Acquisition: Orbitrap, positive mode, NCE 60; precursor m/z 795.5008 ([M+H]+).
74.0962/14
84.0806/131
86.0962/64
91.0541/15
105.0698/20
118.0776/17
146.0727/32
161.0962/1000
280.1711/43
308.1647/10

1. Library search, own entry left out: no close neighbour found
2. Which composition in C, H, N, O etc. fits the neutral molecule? C43H66N6O8
3. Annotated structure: C(CCCC(NC(=O)C(CC(C)C)NC(=O)C(C)NC(=O)C(Cc1ccccc1)NC(=O)c1ccc(C(C)(C)C)cc1)C(=O)NC(CO)C(=O)OC)N(CC)CC
